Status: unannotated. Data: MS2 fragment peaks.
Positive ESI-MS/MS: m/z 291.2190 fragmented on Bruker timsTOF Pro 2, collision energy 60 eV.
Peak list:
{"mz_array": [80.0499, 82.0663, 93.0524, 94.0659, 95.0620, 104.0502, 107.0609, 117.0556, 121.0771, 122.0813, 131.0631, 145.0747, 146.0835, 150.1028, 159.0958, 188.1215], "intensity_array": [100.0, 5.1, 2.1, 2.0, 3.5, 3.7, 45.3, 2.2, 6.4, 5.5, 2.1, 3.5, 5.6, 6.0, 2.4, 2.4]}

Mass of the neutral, [M+H]+ basis: 291.2190 - 1.0073 = 290.2117 Da
Candidate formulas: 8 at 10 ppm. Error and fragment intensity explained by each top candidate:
C13H27FN4O2 -0.3 ppm, 10%
C14H31N2O2P -2.0 ppm, 8%
C16H26N4O +3.7 ppm, 91%
C13H30N4OS -8.0 ppm, 6%
C9H23FN10 +9.0 ppm, 59%
Top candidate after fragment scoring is C16H26N4O at +3.7 ppm with RDBE 6.
My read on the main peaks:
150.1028 C8H12N3+, loss of C8H15NO
146.0835 C9H10N2+, loss of C7H17N2O
121.0771 C7H9N2+, loss of C9H18N2O
107.0609 C6H7N2+, loss of C10H20N2O
104.0502 C7H6N+, loss of C9H21N3O
82.0663 C5H8N+, loss of C11H19N3O
80.0499 C5H6N+, loss of C11H21N3O
For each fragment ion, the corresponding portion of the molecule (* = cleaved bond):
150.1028 *CCN(*)Cc1ccnc(N)c1
107.0609 *Cc1ccnc(N)c1
82.0663 *C1CCCCN1*
Identified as Nc1cc(CN2CCCCC2CN2CCOCC2)ccn1 (molecular formula C16H26N4O).
